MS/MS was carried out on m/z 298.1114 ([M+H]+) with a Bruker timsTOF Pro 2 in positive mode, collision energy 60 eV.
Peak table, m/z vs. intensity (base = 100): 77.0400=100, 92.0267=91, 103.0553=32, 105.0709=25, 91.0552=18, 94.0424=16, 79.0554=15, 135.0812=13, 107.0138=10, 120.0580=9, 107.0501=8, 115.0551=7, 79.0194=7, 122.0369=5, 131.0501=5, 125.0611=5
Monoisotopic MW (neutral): 297.1035. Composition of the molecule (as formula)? C14H19NO4S. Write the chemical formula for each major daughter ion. 92.0267 C6H4O+, 91.0552 C7H7+, 77.0400 C6H5+. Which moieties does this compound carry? methoxy, sulfonamide, benzene ring. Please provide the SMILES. C=CCN(CC=C)S(=O)(=O)c1cc(OC)ccc1OC.
